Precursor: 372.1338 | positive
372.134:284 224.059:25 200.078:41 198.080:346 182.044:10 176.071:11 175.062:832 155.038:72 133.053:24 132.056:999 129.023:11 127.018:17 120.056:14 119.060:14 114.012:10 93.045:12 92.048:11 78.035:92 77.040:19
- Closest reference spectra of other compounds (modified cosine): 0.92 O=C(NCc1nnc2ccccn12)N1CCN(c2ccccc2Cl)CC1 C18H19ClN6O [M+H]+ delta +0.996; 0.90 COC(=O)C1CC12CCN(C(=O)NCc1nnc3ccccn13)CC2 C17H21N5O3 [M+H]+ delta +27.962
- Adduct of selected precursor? [M+H]+
- Candidate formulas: C17H18ClN7O (+1.0 ppm), C11H22FN5O6S (-2.6 ppm), C12H24ClFN5O3P (-6.5 ppm), C12H15F6N7 (-7.5 ppm), C23H15F2N3 (+8.4 ppm); 97 CHNOPSFCl formulas within 10 ppm
- Molecular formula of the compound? C17H18ClN7O
- Molecular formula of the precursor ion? C17H19ClN7O+
- Name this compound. 4-(3-chloropyridin-4-yl)-N-({[1,2,4]triazolo[4,3-a]pyridin-3-yl}methyl)piperazine-1-carboxamide
- Suggested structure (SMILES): O=C(NCc1nnc2ccccn12)N1CCN(c2ccncc2Cl)CC1
- Instrument: Bruker timsTOF Pro 2
- Collision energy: 20/40/60 eV combined
- Collision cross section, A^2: 176.8
